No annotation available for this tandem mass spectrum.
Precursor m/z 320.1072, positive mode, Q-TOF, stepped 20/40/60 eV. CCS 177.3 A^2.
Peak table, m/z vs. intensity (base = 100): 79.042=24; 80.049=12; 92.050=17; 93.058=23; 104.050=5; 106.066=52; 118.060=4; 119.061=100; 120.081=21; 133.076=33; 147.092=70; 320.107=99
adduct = [M+H]+
formula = C15H17N3O3S
groups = methoxy; sulfonamide; pyridine
smiles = COc1ccc(S(=O)(=O)N(Cc2ccncc2)C2CC2)cn1
